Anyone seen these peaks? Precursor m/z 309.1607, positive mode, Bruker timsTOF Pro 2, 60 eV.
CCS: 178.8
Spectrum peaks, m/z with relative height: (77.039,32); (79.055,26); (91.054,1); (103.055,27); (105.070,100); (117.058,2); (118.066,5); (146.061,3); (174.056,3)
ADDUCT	[M+H]+
FORMULA	C19H20N2O2
SMILES	Cc1ccc(CN(C)C(=O)c2ccc3c(c2)CCC(=O)N3)cc1
